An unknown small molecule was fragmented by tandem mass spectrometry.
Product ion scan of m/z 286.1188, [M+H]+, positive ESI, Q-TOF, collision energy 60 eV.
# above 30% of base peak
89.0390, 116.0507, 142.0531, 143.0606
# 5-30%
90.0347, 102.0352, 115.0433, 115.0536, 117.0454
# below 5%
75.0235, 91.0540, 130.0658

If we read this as [M+H]+, the neutral should be 286.1188 - 1.0073 = 285.1115 Da.
formula_candidates=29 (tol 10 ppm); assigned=C15H15N3O3; error=+0.6 ppm; rdbe=10
Annotated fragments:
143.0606 C9H7N2+, loss of C6H9NO3
142.0531 C9H6N2+, loss of C6H10NO3
116.0507 C8H6N+, loss of C7H10N2O3
115.0433 C8H5N+, loss of C7H11N2O3
102.0352 C7H4N+, loss of C8H12N2O3
90.0347 C6H4N+, loss of C9H12N2O3
89.0390 C7H5+, loss of C8H11N3O3
75.0235 C6H3+, loss of C9H13N3O3
Each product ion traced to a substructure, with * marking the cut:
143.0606 *c1cccc(-n2cccn2)c1
142.0531 *c1cccc(-n2cccn2)c1
75.0235 *c1cccc(*)c1
Structure: C1(C(=O)O)CCCN1C(=O)c1cccc(-n2cccn2)c1 (C15H15N3O3).
